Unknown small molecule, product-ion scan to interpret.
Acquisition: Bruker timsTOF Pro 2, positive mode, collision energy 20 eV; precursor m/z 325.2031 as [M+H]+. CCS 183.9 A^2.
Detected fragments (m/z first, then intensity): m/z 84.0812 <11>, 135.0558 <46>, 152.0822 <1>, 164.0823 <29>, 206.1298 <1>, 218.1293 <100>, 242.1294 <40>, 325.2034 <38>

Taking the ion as [M+H]+, the neutral mass is 325.2031 - 1.0073 = 324.1958 Da.
For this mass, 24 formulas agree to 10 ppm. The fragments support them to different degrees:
C16H25FN4O2 -1.0 ppm, 83%
C19H24N4O +2.5 ppm, 100%
C9H22F2N10O +3.7 ppm, 66%
C16H28N4OS -7.9 ppm, 83%
Formula C19H24N4O matches the most product ion signal (+2.5 ppm, 10 rings plus double bonds).
Reading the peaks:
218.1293 C12H16N3O+, loss of C7H9N
164.0823 C8H10N3O+, loss of C11H15N
135.0558 C7H7N2O+, loss of C12H18N2
84.0812 C5H10N+, loss of C14H15N3O; tetrahydropyridinium (piperidine type)
Explained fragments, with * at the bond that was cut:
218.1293 *C1CCN(C(=O)c2cc(C3CC3)[nH]n2)CC1
135.0558 *C(=O)c1cc(C2CC2)[nH]n1
84.0812 *C1CCN(*)CC1
Formula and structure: C19H24N4O; Cc1ccccc1NC1CCN(C(=O)c2cc(C3CC3)[nH]n2)CC1
